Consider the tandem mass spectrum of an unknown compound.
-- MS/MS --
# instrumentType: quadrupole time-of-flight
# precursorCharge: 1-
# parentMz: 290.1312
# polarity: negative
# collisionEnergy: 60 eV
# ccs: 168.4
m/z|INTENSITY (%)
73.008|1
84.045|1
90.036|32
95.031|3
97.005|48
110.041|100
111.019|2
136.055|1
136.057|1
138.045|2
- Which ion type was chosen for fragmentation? [M-H]-
- Neutral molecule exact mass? 291.1383
- Precursor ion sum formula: C15H17FN3O2-
- What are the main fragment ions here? 110.041 C6H5FN-; 97.005 C3HN2O2-
- Calculated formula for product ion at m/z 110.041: C6H5FN-
- Identify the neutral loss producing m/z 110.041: C9H12N2O2
- Which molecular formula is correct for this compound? C15H18FN3O2
- Unsaturation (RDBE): 8
- Substructures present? lactam, urea, benzene ring, aryl fluoride
- Chemical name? 1-[1-(3-fluorophenyl)-2-oxopiperidin-3-yl]-3-(prop-2-en-1-yl)urea
- Deduced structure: C=CCNC(=O)NC1CCCN(c2cccc(F)c2)C1=O
